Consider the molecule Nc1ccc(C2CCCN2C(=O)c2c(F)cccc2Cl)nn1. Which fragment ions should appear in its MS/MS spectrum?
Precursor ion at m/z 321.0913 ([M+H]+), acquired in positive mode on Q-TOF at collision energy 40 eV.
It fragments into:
94.066/0.023|104.050/0.030|121.077/0.065|131.061/0.135|133.064/0.412|136.087/0.027|146.072/0.123|148.087/1.000|156.985/0.149
Collision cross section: 167.4
